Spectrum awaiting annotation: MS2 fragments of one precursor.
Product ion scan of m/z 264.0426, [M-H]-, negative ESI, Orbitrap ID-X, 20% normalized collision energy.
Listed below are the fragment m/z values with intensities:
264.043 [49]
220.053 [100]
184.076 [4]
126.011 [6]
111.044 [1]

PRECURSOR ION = C13H11ClNO3-
FRAGMENTS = 220.053 C12H11ClNO-, 184.076 C12H10NO-, 126.011 C6H5ClN-
NEUTRAL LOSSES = CO2 (carbon dioxide) to 220.053
FORMULA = C13H12ClNO3
RDBE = 8
SMILES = O=C(O)c1cc(Cl)cc(NC(=O)C2CC=CC2)c1
